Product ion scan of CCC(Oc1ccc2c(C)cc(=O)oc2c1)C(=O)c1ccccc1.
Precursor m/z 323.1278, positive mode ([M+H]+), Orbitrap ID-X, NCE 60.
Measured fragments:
strong (>30%): 105.0331 105.0695 121.0645 177.0547
medium (5-30%): 55.0175 68.9967 79.0539 81.0695 91.0539 93.0695 95.0488 103.0538 115.0539 133.0647
weak (<5%): 77.0382 149.0597
